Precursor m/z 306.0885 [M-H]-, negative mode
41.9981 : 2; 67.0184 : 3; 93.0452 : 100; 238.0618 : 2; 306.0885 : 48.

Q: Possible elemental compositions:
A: C8H15FN7O3P (-0.1 ppm), C17H13N3O3 (+0.3 ppm), C10H18F4NO3P (-0.9 ppm), C11H18ClF4NO2 (-1.4 ppm), C14H20ClF2NS (-5.0 ppm); 22 CHNOPSFCl formulas within 5 ppm
Q: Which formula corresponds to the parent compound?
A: C17H13N3O3
Q: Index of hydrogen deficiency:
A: 13
Q: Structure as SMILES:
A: O=C(Nc1ccccc1C(=O)Nc1ccncc1)c1ccco1
Q: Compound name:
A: N-{2-[(4-pyridinylamino)carbonyl]phenyl}-2-furamide
Q: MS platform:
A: Orbitrap ID-X
Q: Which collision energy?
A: stepped or merged NCE 20/30/60
